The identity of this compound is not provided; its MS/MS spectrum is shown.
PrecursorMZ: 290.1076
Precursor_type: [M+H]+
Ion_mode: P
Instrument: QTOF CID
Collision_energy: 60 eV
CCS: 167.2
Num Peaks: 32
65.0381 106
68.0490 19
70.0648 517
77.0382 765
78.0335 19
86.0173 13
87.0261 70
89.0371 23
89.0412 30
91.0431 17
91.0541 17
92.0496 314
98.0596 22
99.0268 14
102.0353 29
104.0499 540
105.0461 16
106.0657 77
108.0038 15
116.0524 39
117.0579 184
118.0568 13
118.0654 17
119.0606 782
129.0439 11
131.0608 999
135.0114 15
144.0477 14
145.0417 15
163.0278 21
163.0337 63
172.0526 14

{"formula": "C13H15N5OS", "smiles": "O=C(CSCc1nnnn1-c1ccccc1)NC1CC1"}
